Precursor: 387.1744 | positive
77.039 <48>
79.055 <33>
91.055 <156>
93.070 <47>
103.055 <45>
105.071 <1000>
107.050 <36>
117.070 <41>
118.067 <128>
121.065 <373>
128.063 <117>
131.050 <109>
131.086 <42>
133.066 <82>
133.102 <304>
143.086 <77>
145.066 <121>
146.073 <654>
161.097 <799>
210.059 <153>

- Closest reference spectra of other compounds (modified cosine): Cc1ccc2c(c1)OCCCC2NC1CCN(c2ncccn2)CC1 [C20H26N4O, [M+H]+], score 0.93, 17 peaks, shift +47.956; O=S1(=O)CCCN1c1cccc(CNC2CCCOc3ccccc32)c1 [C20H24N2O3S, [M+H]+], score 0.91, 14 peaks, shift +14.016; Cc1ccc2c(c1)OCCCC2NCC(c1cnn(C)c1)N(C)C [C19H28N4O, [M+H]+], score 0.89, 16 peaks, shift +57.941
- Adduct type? [M+H]+
- MONOISOTOPIC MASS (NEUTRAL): 386.1664
- Formulas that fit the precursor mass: C19H20F2N6O (+1.2 ppm), C21H26N2O3S (+1.8 ppm), C12H27ClN6O6 (-2.4 ppm), C13H24F6N2O4 (+8.0 ppm), C16H31ClO8 (-9.4 ppm); 100 CHNOPSFCl formulas within 10 ppm
- Determine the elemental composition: C21H26N2O3S
- Resolved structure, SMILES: Cc1ccc2c(c1)OCCCC2NCc1cccc(N2CCCS2(=O)=O)c1
- Instrument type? Bruker timsTOF Pro 2
- Which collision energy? 60 eV
- Collision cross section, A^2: 191.7
